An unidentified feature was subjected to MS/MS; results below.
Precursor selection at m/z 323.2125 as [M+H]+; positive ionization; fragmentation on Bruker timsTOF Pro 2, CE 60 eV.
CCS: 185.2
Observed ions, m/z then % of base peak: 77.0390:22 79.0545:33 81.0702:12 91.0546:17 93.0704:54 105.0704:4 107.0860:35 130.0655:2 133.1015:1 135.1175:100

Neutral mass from [M+H]+: 323.2125 - 1.0073 = 322.2052 Da.
Accurate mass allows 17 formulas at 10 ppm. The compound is C21H26N2O (+2.2 ppm, 10 rings plus double bonds).
Consistent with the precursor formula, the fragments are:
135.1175 C10H15+, loss of C11H12N2O
107.0860 C8H11+, loss of C13H16N2O
93.0704 C7H9+, loss of C14H18N2O
81.0702 C6H9+, loss of C15H18N2O
79.0545 C6H7+, loss of C15H20N2O
77.0390 C6H5+, loss of C15H22N2O; phenyl
Fragmentation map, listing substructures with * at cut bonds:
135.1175 *C12CC3CC(CC(C3)C1)C2
Name: N-(adamantan-1-yl)-3-(1H-indol-1-yl)propanamide; Formula: C21H26N2O; SMILES: O=C(CCn1ccc2ccccc21)NC12CC3CC(CC(C3)C1)C2
Alternative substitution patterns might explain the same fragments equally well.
